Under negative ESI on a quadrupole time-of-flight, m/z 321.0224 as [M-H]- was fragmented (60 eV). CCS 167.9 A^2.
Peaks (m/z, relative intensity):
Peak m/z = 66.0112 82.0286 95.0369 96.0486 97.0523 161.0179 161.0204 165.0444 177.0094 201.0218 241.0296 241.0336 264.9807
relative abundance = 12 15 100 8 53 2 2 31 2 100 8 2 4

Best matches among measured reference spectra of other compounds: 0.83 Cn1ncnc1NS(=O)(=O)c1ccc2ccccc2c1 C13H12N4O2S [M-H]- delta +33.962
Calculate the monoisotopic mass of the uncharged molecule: 322.0291
Possible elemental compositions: C13H11ClN4O2S (+1.7 ppm), C11H10N6O2S2 (-3.1 ppm), C8H12Cl2N8S (+4.4 ppm), C8H11ClF4N4OS (+5.8 ppm); 102 CHNOPSFCl formulas within 10 ppm
Q: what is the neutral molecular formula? C13H11ClN4O2S
Which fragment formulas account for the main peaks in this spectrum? 97.0523 C3H5N4-, 95.0369 C3H3N4-
Proposed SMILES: Cn1ncnc1NS(=O)(=O)c1ccc(Cl)c2ccccc12
